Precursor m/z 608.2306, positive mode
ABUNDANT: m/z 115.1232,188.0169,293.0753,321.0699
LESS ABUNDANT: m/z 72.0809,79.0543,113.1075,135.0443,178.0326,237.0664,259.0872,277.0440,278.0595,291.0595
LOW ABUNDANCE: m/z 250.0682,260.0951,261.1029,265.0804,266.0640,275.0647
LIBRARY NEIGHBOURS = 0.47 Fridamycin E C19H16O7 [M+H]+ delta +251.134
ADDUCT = [M+H]+
CANDIDATE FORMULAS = C32H32F3N5O2S (+0.7 ppm), C23H44Cl2F4NO6P (+2.3 ppm), C28H32F3N5O7 (-3.4 ppm), C30H36ClF2N3O6 (-4.5 ppm); 317 CHNOPSFCl formulas within 5 ppm
FORMULA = C32H32F3N5O2S
PRECURSOR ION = C32H33F3N5O2S+
FRAGMENTS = 188.0169 C10H6NOS+, 115.1232 C6H15N2+, 113.1075 C6H13N2+, 79.0543 C6H7+, 72.0809 C4H10N+
CLASS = Anilides
SMILES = c1(NC(=O)c2cncc(-c3cccs3)c2)cc(C(=O)Nc2ccc(CN3CCN(CC)CC3)c(C(F)(F)F)c2)ccc1C
NAME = ALW-II-41-27
INSTRUMENT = Orbitrap ID-X
COLLISION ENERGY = NCE 60%
